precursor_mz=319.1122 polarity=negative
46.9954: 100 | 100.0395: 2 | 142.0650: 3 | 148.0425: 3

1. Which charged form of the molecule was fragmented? [M-H]-
2. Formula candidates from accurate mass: C16H20N2O3S (0.0 ppm), C11H23F2O6P (-1.7 ppm), C14H22FO5P (+1.8 ppm), C12H24F3O2PS (+2.5 ppm), C11H15F3N6O2 (-4.3 ppm); 29 CHNOPSFCl formulas within 5 ppm
3. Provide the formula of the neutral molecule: C16H20N2O3S
4. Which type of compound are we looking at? Carboxylic acids and derivatives
5. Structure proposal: CSCCC(NC(=O)Cc1c(C)[nH]c2ccccc12)C(=O)O
6. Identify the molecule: N-[(2-methyl-1H-indol-3-yl)acetyl]-L-methionine
7. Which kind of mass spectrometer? Orbitrap ID-X
8. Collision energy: NCE 60%
